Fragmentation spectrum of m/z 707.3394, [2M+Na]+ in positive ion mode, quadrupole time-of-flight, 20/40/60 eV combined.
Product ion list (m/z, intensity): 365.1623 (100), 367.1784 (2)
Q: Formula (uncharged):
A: C20H23FN2O2
